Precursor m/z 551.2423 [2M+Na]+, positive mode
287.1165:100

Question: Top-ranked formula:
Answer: C17H16N2O
Question: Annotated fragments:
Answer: 287.1165 C17H16N2NaO+
Question: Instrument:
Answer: Bruker timsTOF Pro 2
Question: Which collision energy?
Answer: stepped 20/40/60 eV
Question: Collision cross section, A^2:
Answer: 285.0
